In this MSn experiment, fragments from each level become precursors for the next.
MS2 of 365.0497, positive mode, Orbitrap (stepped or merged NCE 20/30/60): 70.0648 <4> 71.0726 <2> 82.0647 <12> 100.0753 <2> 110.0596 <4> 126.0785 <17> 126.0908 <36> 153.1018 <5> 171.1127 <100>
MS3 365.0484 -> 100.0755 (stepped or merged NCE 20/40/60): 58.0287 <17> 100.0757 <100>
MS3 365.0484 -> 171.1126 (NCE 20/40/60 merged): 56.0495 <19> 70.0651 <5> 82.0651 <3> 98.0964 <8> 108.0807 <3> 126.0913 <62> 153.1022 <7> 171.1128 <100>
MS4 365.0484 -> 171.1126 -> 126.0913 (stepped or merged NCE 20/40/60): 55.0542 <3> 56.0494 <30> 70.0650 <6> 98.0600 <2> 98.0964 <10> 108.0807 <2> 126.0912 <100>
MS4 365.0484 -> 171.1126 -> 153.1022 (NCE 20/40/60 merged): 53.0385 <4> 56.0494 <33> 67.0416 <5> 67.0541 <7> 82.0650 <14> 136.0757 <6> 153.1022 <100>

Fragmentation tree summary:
C14H19Cl2N2O3S+ -(C9H9Cl2NO2S)-> C5H10NO+
C14H19Cl2N2O3S+ -(C6H4Cl2OS)-> C8H15N2O2+ -(CH3NO)-> C7H12NO+
C14H19Cl2N2O3S+ -(C6H4Cl2OS)-> C8H15N2O2+ -(H2O)-> C8H13N2O+
1. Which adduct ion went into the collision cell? [M+H]+
2. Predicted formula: C14H18Cl2N2O3S
3. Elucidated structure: NC(=O)C1(O)CCCN(CC[S+]([O-])c2cc(Cl)ccc2Cl)C1
